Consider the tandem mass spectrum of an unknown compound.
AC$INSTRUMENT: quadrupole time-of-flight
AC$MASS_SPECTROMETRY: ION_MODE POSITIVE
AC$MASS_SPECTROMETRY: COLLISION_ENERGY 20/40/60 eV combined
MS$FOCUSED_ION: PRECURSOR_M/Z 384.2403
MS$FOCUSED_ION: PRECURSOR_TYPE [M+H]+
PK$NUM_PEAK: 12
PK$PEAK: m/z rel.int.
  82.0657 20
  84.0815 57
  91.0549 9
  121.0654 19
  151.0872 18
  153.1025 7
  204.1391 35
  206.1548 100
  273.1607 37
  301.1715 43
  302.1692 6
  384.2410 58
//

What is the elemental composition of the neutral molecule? C21H29N5O2
Which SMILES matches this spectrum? C1(n2cc(C(=O)N3CCC(Cc4ccccc4OC)CC3)nn2)CCNCC1
Compound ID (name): 4-[(2-methoxyphenyl)methyl]-1-[1-(piperidin-4-yl)-1H-1,2,3-triazole-4-carbonyl]piperidine
